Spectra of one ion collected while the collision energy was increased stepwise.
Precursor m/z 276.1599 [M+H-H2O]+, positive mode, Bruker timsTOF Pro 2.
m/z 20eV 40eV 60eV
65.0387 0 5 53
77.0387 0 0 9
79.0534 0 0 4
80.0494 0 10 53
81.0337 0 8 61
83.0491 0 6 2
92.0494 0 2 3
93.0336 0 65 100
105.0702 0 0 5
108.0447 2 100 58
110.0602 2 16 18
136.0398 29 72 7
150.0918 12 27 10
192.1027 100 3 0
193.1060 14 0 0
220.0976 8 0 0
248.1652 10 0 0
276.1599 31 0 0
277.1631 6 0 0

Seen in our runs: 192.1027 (C11H14NO2+) tops the low-energy scan, 93.0336 (C6H5O+) tops the high-energy scan.
{"formula": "C16H23NO4", "smiles": "CCC(C)Oc1cccc(NC(=O)CC(C)(C)C(=O)O)c1"}
